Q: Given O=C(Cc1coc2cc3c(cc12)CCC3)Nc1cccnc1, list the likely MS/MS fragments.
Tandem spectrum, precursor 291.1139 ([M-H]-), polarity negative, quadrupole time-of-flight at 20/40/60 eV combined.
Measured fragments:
"mass/charge","Relative intensity"
"93.047","44"
"141.071","8"
"169.066","9"
"197.061","59"
"263.119","2"
"291.114","100"
